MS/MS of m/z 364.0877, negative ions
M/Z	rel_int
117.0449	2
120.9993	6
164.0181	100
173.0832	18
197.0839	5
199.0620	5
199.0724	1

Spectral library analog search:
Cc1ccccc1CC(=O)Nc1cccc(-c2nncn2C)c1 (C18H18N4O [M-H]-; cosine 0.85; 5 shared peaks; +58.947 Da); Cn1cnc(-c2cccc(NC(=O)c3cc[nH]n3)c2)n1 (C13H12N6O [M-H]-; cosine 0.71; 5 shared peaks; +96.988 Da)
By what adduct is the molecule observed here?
[M-H]-
What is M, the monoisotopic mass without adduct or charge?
365.0946
Which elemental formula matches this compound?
C18H15N5O2S
Putative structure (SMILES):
Cc1ccc(-c2nc(C(=O)Nc3cccc(-c4nncn4C)c3)cs2)o1
Which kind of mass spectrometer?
Bruker timsTOF Pro 2
CE:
40 eV
CCS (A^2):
197.9
